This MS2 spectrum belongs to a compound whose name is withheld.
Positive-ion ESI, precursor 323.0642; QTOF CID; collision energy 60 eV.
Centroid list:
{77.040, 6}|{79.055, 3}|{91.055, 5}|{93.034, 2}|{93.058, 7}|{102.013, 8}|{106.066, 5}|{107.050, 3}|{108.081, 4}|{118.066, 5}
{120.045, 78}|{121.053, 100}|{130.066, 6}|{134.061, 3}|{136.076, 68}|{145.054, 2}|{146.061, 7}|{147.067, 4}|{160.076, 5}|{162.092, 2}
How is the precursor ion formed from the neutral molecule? [M+H]+. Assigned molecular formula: C13H14N4O2S2. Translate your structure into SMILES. COc1ccccc1N1CCC(Sc2nnc(N)s2)C1=O. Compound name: 3-[(5-amino-1,3,4-thiadiazol-2-yl)sulfanyl]-1-(2-methoxyphenyl)pyrrolidin-2-one.
